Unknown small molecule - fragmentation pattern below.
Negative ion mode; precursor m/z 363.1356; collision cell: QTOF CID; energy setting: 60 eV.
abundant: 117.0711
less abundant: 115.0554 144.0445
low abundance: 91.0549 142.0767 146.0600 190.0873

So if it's [M-H]-, the molecule itself is 363.1356 + 1.0073 = 364.1429 Da.
Candidates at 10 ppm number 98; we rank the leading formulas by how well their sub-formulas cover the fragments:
C14H20N8O2S -0.3 ppm, 100%
C21H20N2O4 +1.6 ppm, 100%
C18H21FN2O5 -1.6 ppm, 100%
C11H18F2N8O4 +2.7 ppm, 100%
C13H24N4O6S +3.4 ppm, 100%
Tie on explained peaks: C21H20N2O4 vs C14H20N8O2S. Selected C21H20N2O4 at +1.6 ppm, RDBE 13.
Annotated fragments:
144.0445 C9H6NO-, loss of C12H13NO3
117.0711 C9H9-, loss of C12H10N2O4
115.0554 C9H7-, loss of C12H12N2O4
Cleavage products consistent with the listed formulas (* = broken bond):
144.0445 *CN1Cc2ccccc2C1=O
Taken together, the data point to O=C(O)C1CN(C(=O)CN2Cc3ccccc3C2=O)CC1c1ccccc1 (C21H20N2O4).
